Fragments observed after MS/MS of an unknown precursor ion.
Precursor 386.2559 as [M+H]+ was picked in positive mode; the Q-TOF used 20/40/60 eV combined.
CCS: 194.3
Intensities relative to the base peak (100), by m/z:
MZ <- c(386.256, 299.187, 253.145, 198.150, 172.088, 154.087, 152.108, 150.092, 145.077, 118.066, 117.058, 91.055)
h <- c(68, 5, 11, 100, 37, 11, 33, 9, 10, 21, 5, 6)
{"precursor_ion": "C21H32N5O2+", "formula": "C21H31N5O2", "smiles": "CCOC1CC(CNCc2ccc(-n3cncn3)c(C)c2)(N2CCOCC2)C1"}
